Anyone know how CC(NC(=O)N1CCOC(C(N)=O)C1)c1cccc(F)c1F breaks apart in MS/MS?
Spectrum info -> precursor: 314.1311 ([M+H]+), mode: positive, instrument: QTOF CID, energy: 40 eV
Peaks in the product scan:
INTENSE | 86.0610 [C4H8NO+]; 141.0515 [C8H7F2+]
MODERATE | 101.0391 [C8H5+]; 121.0452 [C8H6F+]; 129.0664 [C5H9N2O2+]; 131.0822 [C5H11N2O2+]
FAINT | 91.0549; 112.0399; 157.0616 [C6H9N2O3+]
